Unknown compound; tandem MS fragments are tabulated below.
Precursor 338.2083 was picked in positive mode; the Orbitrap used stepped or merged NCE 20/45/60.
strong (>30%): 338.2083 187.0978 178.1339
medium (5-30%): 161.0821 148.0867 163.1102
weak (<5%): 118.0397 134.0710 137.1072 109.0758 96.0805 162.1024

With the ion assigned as [M+H]+, the free molecule has mass 338.2083 - 1.0073 = 337.2010.
Exam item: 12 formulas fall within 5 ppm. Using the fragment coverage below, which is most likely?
C10H27N9O2S +0.5 ppm, 5%
C18H23N7 -1.4 ppm, 100%
C17H27N3O4 +2.6 ppm, 50%
C15H24FN7O -4.8 ppm, 100%
Fragment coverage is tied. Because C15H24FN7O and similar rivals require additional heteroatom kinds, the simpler C18H23N7 is chosen (-1.4 ppm; RDBE 11).
Going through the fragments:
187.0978 C10H11N4+, loss of C8H13N3
178.1339 C10H16N3+, loss of C8H8N4
163.1102 C9H13N3+, loss of C9H11N4
161.0821 C8H9N4+, loss of C10H15N3
148.0867 C8H10N3+, loss of C10H14N4
Substructures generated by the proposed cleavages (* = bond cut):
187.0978 *CCN(CC*)c1ccn2nccc2n1
148.0867 *N(*)c1nc(C)nc(C)c1CC
Best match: c12ccnn1ccc(N1CCN(c3nc(C)nc(C)c3CC)CC1)n2 [C18H23N7]
Closely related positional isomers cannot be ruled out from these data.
